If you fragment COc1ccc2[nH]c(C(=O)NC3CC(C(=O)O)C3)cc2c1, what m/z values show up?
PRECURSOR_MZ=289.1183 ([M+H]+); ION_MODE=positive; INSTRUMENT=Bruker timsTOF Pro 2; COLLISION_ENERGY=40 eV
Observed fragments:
strong (>30%): 119.0493, 146.0603, 174.0558
medium (5-30%): 129.0564, 133.0516, 174.0691
